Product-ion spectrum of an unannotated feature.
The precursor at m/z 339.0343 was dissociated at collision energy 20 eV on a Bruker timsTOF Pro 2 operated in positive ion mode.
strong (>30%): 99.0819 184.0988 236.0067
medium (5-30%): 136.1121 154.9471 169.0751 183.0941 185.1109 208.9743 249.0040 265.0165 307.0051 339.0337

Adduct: [M+H]+
Neutral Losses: CH4O (methanol) to 307.0051
Formula: C14H15BrN2O3
Smiles: COCC(C)=CCn1c(-c2cccc(Br)c2)noc1=O
